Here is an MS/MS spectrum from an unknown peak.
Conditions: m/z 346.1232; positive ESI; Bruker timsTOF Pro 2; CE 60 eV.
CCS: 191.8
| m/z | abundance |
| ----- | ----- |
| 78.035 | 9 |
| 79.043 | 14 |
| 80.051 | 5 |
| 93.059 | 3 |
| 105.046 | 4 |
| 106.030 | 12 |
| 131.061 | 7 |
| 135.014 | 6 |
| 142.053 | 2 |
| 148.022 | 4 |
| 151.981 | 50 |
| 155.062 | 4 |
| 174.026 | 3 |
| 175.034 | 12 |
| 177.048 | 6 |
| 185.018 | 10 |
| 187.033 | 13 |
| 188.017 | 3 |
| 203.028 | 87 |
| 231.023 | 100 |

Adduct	[M+H]+
Formula	C17H19N3O3S
Smiles	O=C(Nc1ccsc1C(=O)NC1CCCOCC1)c1ccncc1
